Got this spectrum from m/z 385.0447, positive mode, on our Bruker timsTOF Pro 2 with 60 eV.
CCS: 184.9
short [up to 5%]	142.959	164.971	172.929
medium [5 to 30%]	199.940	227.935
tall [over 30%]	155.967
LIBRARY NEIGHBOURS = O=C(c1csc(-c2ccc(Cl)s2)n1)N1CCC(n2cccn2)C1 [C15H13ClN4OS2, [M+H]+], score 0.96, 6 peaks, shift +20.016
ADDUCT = [M+H]+
NEUTRAL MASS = 384.0369
FORMULA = C16H17ClN2O3S2
SMILES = C1CC(CCC(=O)O)CN(C(=O)c2csc(-c3ccc(Cl)s3)n2)C1
